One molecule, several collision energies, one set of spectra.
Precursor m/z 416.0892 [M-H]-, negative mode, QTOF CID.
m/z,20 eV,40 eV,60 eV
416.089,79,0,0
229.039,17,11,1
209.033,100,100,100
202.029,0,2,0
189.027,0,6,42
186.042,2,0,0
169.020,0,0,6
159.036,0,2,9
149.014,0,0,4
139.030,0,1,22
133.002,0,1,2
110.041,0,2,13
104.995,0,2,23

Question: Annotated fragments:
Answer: 229.039 C10H5F4N2-; 209.033 C10H4F3N2-; 189.027 C10H3F2N2-; 139.030 C9H3N2-
Question: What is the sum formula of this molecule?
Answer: C18H11F4N7O
Question: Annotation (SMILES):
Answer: O=C(Nc1ccc(-n2nccn2)nc1)c1cnn(-c2ccccc2F)c1C(F)(F)F
